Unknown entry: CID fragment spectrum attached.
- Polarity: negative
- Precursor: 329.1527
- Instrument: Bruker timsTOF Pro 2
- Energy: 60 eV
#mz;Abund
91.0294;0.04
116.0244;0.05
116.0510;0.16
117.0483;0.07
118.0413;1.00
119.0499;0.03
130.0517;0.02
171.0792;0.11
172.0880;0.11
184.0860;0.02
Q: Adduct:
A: [M-H]-
Q: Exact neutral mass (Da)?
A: 330.1593
Q: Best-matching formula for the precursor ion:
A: C19H17N6-
Q: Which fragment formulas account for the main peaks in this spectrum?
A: 172.0880 C10H10N3-; 118.0413 C6H4N3-; 116.0510 C8H6N-
Q: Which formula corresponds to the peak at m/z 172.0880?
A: C10H10N3-
Q: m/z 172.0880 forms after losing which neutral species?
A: C9H7N3
Q: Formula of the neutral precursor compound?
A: C19H18N6
Q: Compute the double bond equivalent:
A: 14
Q: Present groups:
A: aniline nitrogen, nitrile, benzene ring, pyridine
Q: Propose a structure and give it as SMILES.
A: N#Cc1cccnc1NC1CCc2nnc(Cc3ccccc3)n2C1
Q: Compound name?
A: 2-({3-benzyl-5H,6H,7H,8H-[1,2,4]triazolo[4,3-a]pyridin-6-yl}amino)pyridine-3-carbonitrile
